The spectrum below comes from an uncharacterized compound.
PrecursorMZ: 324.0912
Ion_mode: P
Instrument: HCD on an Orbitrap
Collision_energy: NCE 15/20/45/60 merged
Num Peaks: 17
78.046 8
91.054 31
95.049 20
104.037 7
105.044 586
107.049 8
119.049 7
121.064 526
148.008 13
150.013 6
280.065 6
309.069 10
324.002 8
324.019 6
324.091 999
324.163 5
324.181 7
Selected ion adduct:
[M+H]+
Top-ranked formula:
C16H13N5OS
Name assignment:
6-(4-methoxybenzyl)-3-(pyridin-3-yl)[1,2,4]triazolo[3,4-b][1,3,4]thiadiazole
Give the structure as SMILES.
COc1ccc(Cc2nn3c(-c4cccnc4)nnc3s2)cc1
